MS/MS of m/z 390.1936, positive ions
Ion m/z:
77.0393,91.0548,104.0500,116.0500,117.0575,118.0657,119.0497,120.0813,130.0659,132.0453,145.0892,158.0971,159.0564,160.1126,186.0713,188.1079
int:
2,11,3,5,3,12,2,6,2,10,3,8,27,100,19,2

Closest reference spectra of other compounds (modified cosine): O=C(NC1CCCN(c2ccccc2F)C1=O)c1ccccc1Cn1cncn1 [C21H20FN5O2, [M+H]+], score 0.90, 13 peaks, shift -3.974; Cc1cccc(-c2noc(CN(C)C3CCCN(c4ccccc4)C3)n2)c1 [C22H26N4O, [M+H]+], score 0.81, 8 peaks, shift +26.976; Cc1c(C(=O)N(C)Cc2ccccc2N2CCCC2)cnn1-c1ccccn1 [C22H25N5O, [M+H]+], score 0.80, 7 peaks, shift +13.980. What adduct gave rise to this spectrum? [M+H]+. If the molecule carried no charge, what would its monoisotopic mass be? 389.1852. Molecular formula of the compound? C22H23N5O2. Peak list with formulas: 160.1126 C11H14N+, 159.0564 C9H7N2O+, 132.0453 C8H6NO+, 118.0657 C8H8N+, 91.0548 C7H7+. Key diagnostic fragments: 91.0548 = benzyl/tropylium, 77.0393 = phenyl. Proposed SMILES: c1ncn(Cc2ccccc2C(=O)NC2CCCN(c3ccc(C)cc3)C2=O)n1. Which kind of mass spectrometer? Bruker timsTOF Pro 2. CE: 60 eV. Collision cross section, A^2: 187.0.
